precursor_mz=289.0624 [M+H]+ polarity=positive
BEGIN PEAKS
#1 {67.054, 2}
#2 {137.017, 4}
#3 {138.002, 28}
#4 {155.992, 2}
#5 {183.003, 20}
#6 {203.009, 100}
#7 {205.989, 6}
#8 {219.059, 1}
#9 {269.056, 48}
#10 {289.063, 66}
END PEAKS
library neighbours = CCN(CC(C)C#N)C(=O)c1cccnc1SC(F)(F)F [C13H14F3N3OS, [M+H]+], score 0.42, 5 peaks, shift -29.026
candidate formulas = C12H11F3N2OS (+2.4 ppm), C11H13ClF4O2 (+3.8 ppm), C10H13F4O3P (+4.4 ppm), C9H15F3N2OS2 (-9.3 ppm); 57 CHNOPSFCl formulas within 10 ppm
formula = C12H11F3N2OS
fragments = 269.056 C12H11F2N2OS+, 203.009 C7H5F2N2OS+, 138.002 C6H4NOS+
smiles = O=C(NC1CC=CC1)c1cccnc1SC(F)(F)F
instrument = Bruker timsTOF Pro 2
collision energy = 20 eV
ccs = 160.3
